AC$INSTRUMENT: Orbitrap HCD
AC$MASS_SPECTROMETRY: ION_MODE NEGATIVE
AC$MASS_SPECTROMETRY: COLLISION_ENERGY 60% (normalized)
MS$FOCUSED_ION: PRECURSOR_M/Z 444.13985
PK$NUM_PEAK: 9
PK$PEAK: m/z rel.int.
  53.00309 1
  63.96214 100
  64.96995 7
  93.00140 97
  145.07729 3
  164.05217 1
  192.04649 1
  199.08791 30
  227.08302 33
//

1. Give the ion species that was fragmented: [M-H]-
2. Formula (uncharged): C22H24FN3O4S
3. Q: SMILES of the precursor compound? c1cc(F)ccc1N1CC(C(=O)Nc2ccc3c(c2)CCCN3S(=O)(=O)CC)CC1=O
